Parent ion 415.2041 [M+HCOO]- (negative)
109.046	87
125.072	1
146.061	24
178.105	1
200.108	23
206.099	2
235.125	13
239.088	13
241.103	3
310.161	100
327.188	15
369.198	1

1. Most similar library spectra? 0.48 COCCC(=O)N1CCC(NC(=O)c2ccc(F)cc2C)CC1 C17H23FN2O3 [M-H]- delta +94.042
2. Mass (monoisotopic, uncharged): 370.2057
3. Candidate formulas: C22H27FN2O2 (+0.7 ppm), C11H27FN8O5 (-8.0 ppm), C10H27FN10O2S (+9.7 ppm); 52 CHNOPSFCl formulas within 10 ppm
4. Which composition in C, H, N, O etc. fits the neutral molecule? C22H27FN2O2
5. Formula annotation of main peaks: 310.161 C20H21FNO-, 146.061 C9H8NO-, 109.046 C7H6F-
6. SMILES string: c1cc(F)ccc1CC(NC(=O)C(Cc1ccccc1)NC(C)=O)C(C)C
7. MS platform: Bruker timsTOF Pro 2
8. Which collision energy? 40 eV
9. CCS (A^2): 196.6
